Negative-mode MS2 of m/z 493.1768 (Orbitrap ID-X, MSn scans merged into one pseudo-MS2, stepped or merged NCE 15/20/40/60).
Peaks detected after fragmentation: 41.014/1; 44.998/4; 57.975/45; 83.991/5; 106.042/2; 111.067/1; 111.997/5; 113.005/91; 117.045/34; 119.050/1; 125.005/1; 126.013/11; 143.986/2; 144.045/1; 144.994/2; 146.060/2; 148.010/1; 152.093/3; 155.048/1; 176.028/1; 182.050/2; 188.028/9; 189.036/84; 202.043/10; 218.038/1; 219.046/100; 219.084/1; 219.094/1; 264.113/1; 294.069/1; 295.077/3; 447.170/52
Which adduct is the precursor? [M+HCOO]-
Mass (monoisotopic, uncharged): 448.1794
Looking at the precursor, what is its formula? C23H25N8O3S-
Write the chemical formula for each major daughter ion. 447.170 C22H23N8OS-, 295.077 C14H11N6S-, 202.043 C10H8N3S-, 188.028 C9H6N3S-, 126.013 C4H4N3S-
Molecular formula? C22H24N8OS
Canonical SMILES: CN(C)c1nc(N)nc(CSc2nnc(CCc3ccccc3O)n2-c2ccccc2)n1
